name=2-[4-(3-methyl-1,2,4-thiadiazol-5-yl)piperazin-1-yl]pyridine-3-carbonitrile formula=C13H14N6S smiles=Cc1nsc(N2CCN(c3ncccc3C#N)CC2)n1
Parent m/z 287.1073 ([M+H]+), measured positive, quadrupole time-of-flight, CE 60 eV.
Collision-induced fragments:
intermediate (5-30%) | 69.0454, 74.0060, 76.0182 [C5H2N+], 78.0339 [C5H4N+], 92.0494, 101.0169 [C3H5N2S+], 105.0451 [C6H5N2+], 119.0606 [C7H7N2+], 120.0562 [C6H6N3+], 129.0451 [C8H5N2+], 130.0462, 132.0557 [C7H6N3+], 144.0573 [C8H6N3+], 145.0564, 156.0583 [C6H10N3S+], 157.0633 [C9H7N3+], 162.0121, 172.0871 [C10H10N3+]
dominant (>30%) | 103.0293 [C6H3N2+], 146.0713 [C8H8N3+]
CCS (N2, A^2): 162.0
